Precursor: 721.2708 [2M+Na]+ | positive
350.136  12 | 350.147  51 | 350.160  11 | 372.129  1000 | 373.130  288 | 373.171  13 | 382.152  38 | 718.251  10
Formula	C18H18F3N3O
Fragments	372.129 C18H18F3N3NaO+
Instrument	Bruker timsTOF Pro 2
Collision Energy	20/40/60 eV combined
Ccs	254.7
